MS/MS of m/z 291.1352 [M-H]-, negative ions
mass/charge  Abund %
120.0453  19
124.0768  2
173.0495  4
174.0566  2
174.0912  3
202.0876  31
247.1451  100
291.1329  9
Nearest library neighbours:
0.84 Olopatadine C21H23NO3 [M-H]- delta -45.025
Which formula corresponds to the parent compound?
C15H20N2O4
Anyone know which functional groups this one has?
carboxylic acid, amide, tertiary amine, furan
Q: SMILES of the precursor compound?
o1ccc2c1CCN(C(=O)C1(CN(C)C)CC1)C2C(=O)O
Instrument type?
Bruker timsTOF Pro 2
Energy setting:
20 eV
Collision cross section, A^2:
179.4
